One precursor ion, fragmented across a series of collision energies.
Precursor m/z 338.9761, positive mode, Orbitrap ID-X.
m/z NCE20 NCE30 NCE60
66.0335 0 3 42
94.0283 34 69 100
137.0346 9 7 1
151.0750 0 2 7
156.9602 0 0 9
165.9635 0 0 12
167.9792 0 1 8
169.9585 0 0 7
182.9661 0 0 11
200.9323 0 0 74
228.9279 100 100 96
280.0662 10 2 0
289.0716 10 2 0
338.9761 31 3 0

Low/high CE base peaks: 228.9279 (C9H3Cl2OS+) / 94.0283 (C5H4NO+).
{"adduct": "[M+H]+", "formula": "C14H8Cl2N2O2S", "smiles": "O=C(NN=Cc1ccoc1)c1sc2cccc(Cl)c2c1Cl"}
